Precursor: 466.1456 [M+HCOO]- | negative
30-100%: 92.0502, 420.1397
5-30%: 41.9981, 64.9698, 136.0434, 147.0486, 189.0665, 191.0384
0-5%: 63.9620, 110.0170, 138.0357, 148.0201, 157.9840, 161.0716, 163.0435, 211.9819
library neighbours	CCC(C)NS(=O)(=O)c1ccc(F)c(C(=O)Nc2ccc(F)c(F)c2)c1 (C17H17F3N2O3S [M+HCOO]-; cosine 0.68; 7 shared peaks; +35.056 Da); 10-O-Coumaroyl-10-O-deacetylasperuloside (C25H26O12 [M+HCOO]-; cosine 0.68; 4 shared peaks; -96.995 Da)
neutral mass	421.1472
formula	C20H24FN3O4S
smiles	CCN(CC)S(=O)(=O)c1cc(C(=O)NC(C)C(=O)Nc2ccccc2)ccc1F
instrument	Orbitrap ID-X
collision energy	NCE 15/20/60 merged
